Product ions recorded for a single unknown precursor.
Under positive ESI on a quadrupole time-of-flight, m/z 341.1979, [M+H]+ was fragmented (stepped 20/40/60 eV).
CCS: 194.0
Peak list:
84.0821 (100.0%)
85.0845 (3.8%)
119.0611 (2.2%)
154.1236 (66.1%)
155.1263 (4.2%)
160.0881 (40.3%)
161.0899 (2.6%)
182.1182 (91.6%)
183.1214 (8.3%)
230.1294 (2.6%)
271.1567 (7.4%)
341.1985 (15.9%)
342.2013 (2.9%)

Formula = C19H24N4O2
Groups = amide; benzene ring; piperidine; imidazole
Smiles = CCCC(=O)N1CCCCC1C(=O)Nc1ccc(-c2ncc[nH]2)cc1
